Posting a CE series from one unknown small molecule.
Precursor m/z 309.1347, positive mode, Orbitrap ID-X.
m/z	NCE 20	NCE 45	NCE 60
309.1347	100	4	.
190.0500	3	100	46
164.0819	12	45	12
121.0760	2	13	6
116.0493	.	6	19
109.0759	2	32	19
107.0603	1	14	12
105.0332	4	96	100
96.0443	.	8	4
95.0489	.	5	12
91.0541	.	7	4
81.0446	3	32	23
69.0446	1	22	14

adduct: [M+H]+
formula: C17H16N4O2
smiles: O=C(c1cc(-c2ccccc2)on1)N1CC(Cn2ccnc2)C1
name: 3-{3-[(1H-imidazol-1-yl)methyl]azetidine-1-carbonyl}-5-phenyl-1,2-oxazole
